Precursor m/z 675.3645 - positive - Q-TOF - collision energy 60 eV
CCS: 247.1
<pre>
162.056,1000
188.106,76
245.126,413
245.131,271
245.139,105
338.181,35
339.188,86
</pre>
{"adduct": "[2M+H]+", "formula": "C20H23N3O2", "smiles": "CNC(=O)c1cccc(C(=O)N2CCCC(Nc3ccccc3)C2)c1"}
